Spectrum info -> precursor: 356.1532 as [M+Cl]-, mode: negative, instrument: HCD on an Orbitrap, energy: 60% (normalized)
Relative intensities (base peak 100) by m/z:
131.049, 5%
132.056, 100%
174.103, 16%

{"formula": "C20H23N3O", "fragments": "174.103 C10H12N3-, 132.056 C7H6N3-, 131.049 C7H5N3-", "rdbe": "11", "smiles": "C(Nc1nc2ccccc2n1CCC)c1cccc(CC=C)c1O"}
